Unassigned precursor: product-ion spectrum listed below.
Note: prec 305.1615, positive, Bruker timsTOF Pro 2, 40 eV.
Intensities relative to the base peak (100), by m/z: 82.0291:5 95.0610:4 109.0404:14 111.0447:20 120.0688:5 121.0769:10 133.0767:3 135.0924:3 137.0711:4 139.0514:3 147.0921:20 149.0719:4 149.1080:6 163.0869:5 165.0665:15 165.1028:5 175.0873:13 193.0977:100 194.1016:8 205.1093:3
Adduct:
[M+H]+
Formula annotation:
C15H20N4O3
Annotated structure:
C1(c2nccn2C)OCCCC1C(=O)N(C)Cc1ccon1
